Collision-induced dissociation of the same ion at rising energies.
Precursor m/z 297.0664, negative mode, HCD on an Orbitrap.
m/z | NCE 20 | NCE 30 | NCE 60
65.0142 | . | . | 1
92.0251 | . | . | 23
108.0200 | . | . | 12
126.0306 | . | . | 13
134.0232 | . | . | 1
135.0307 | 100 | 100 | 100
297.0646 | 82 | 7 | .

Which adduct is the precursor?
[M-H]-
What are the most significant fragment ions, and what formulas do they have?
135.0307 C5H3N4O-
What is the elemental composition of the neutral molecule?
C11H14N4O4S
Based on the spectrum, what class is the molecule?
5-deoxy-5-thionucleosides
What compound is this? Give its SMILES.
S(C)CC1OC(n2cnc3c(=O)nc[nH]c32)C(O)C1O
Chemical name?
5'-Methylthioinosine
